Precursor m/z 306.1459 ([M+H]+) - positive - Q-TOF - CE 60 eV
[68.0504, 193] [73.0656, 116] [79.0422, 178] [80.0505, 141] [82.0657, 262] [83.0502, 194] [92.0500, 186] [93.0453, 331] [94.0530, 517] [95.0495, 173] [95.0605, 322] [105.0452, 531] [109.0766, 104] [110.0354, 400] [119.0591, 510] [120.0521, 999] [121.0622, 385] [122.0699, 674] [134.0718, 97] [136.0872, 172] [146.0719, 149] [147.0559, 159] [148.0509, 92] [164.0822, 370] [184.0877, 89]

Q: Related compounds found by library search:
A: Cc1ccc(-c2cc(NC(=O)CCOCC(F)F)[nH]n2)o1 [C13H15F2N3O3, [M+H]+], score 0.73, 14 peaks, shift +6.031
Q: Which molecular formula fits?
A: C15H19N3O4
Q: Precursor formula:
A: C15H20N3O4+
Q: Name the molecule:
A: methyl 5-{[3-(5-methylfuran-2-yl)-1H-pyrazol-5-yl]carbamoyl}pentanoate
Q: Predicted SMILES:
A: COC(=O)CCCCC(=O)Nc1cc(-c2ccc(C)o2)n[nH]1
